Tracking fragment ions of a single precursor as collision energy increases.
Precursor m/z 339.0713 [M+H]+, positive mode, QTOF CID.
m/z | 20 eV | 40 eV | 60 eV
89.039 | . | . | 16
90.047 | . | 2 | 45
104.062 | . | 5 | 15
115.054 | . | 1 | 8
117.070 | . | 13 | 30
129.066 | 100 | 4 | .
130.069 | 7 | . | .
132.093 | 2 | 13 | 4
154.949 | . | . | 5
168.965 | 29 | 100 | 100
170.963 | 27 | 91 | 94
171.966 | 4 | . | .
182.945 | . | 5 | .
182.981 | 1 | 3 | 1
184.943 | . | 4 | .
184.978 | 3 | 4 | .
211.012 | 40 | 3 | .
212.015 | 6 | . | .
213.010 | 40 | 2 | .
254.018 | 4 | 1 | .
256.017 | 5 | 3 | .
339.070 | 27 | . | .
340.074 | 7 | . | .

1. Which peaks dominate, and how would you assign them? 211.012 C10H12Br+; 132.093 C10H12+; 129.066 C5H9N2O2+; 117.070 C9H9+
2. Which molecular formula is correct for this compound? C15H19BrN2O2
3. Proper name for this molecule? N'-[2-(4-bromophenyl)-2-methylpropyl]-N-cyclopropylethanediamide
4. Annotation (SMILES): CC(C)(CNC(=O)C(=O)NC1CC1)c1ccc(Br)cc1
